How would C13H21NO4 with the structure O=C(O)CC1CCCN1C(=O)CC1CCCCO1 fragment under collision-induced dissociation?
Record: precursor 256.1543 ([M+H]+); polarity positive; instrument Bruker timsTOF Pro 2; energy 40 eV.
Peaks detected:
68.050[3] = C4H6N+
70.066[100] = C4H8N+
79.056[15] = C6H7+
81.071[27] = C6H9+
85.029[9] = C4H5O2+
85.066[94] = C5H9O+
109.065[3] = C7H9O+
112.076[6] = C6H10NO+
114.056[23] = C5H8NO2+
127.077[5] = C7H11O2+
130.087[89] = C6H12NO2+
